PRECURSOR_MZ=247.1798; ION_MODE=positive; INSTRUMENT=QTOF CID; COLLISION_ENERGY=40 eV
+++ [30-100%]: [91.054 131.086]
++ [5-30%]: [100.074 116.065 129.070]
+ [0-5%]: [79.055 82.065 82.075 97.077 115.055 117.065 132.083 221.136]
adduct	[M+H]+
neutral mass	246.1732
formula	C15H22N2O
precursor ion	C15H23N2O+
fragments	131.086 C10H11+, 129.070 C10H9+, 116.065 C9H8+, 115.055 C9H7+, 100.074 C5H10NO+, 91.054 C7H7+, 82.065 C5H8N+
diagnostic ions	91.054 = benzyl/tropylium
smiles	Cc1ccc2c(c1)C(NCC(C)(C)C(N)=O)CC2
